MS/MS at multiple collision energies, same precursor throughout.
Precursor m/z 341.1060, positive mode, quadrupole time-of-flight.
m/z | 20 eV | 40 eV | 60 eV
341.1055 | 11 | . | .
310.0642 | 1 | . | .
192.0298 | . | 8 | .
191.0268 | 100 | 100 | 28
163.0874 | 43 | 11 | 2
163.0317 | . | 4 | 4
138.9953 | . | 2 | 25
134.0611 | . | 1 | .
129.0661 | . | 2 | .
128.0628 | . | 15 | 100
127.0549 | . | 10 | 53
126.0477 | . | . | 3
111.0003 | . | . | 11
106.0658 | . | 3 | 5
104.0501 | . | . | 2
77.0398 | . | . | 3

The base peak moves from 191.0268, C11H8ClO+, at the lowest energy to 128.0628, C10H8+, at the highest.
{"adduct": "[M+H]+", "fragments": "191.0268 C11H8ClO+, 163.0874 C9H11N2O+, 128.0628 C10H8+, 127.0549 C10H7+, 111.0003 C6H4Cl+", "formula": "C19H17ClN2O2", "smiles": "CNC(=O)c1cccc(NCc2ccc(-c3ccccc3Cl)o2)c1"}
